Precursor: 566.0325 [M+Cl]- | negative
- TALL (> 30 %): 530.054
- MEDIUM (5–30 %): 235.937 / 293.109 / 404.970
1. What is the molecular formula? C21H21F3IN3O2
2. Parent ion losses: ClH (hydrogen chloride) to 530.054
3. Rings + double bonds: 11
4. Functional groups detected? amide, alcohol, secondary amine, aniline nitrogen, benzene ring, piperidine, aryl fluoride
5. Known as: Cobimetinib
6. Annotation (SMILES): O=C(c1ccc(F)c(F)c1Nc1ccc(I)cc1F)N1CC(O)(C2CCCCN2)C1
7. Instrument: Orbitrap ID-X
8. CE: 20% (normalized)
